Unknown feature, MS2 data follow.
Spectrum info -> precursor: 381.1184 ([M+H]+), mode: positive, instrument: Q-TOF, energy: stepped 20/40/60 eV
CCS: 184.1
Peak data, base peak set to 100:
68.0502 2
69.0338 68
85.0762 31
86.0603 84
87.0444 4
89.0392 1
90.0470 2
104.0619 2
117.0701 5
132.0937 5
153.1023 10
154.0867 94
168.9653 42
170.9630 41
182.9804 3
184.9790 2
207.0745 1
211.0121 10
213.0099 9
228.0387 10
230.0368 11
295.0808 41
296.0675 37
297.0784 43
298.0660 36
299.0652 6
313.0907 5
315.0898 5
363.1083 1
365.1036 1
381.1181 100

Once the [M+H]+ adduct is accounted for, M = 381.1184 - 1.0073 = 380.1111 Da.
The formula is C18H25BrN2O2 (+3.1 ppm, RDBE 7).
My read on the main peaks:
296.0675 C14H19BrNO+, loss of C4H7NO
295.0808 C14H20BrN2+, loss of C4H6O2
154.0867 C8H12NO2+, loss of C10H14BrN
86.0603 C4H8NO+, loss of C14H18BrNO
69.0338 C4H5O+, loss of C14H21BrN2O
Portions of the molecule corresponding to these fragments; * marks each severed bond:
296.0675 *CCCC(=O)NCC(C)(C)c1ccc(Br)cc1
154.0867 *C(=O)CCCNC(=O)C1CC1
86.0603 *NC(=O)C1CC1
69.0338 *C(=O)C1CC1
Final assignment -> N-[2-(4-bromophenyl)-2-methylpropyl]-4-(cyclopropylformamido)butanamide, C18H25BrN2O2, CC(C)(CNC(=O)CCCNC(=O)C1CC1)c1ccc(Br)cc1
